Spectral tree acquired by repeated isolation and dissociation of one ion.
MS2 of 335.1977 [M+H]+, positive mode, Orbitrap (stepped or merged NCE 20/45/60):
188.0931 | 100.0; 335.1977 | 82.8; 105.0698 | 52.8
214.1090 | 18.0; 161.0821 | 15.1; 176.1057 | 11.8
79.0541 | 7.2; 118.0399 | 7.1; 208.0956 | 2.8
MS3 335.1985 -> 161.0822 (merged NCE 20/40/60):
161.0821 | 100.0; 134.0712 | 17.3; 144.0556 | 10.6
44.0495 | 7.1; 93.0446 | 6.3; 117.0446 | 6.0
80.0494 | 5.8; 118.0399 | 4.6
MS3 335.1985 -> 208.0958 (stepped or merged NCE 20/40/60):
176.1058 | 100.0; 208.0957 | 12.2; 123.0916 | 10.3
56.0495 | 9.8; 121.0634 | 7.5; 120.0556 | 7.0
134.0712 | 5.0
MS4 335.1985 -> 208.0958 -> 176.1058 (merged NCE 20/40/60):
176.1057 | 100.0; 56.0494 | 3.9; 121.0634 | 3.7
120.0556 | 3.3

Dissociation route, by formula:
C19H23N6+ -(C11H14N2)-> C8H9N4+
Question: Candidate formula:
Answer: C19H22N6
Question: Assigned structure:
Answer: c1ccccc1CCN1CCN(c2cc(-n3ccnc3)ncn2)CC1
